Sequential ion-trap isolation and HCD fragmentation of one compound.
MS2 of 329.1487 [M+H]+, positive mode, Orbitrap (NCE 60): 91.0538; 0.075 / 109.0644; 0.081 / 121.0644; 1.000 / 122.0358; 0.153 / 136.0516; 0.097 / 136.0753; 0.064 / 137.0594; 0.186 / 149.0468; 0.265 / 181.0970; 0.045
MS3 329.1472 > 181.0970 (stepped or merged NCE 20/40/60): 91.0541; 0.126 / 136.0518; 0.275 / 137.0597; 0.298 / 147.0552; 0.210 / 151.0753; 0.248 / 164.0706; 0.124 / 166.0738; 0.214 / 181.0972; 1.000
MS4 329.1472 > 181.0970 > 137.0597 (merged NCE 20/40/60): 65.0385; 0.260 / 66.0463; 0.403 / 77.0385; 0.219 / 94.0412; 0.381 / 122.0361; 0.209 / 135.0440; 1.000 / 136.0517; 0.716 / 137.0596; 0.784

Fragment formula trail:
C18H21N2O4+ -(C9H8O2)-> C9H13N2O2+ -(CH4N2)-> C8H9O2+
Formula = C18H20N2O4
Smiles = COc1ccc(CC(=O)NN=Cc2cccc(OC)c2OC)cc1
Name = N'-(2,3-dimethoxybenzylidene)-2-(4-methoxyphenyl)acetohydrazide
